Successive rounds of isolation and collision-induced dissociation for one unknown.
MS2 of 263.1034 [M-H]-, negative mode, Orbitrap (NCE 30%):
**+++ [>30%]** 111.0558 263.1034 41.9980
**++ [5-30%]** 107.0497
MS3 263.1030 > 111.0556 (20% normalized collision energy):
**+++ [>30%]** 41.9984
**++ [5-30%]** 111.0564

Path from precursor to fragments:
C13H15N2O4- -(C8H8O3)-> C5H7N2O-
1. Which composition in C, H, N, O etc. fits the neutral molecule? C13H16N2O4
2. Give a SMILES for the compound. O=C(O)C1CN(C(=O)OCc2ccccc2)CCN1
